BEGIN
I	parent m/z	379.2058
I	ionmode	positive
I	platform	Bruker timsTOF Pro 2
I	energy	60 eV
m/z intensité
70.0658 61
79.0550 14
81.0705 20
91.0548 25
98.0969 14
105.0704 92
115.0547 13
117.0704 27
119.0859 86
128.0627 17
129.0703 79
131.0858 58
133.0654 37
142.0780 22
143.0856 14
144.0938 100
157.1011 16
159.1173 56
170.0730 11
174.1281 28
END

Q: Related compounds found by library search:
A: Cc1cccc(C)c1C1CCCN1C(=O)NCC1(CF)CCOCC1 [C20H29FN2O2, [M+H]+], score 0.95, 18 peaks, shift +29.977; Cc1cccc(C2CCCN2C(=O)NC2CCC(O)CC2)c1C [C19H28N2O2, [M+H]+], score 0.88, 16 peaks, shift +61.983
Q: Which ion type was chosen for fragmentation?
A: [M+H]+
Q: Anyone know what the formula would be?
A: C20H30N2O3S
Q: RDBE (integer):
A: 7
Q: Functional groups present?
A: sulfone, urea, benzene ring, pyrrolidine
Q: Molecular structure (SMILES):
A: Cc1cccc(C)c1C1CCCN1C(=O)NCC1(S(C)(=O)=O)CCCC1
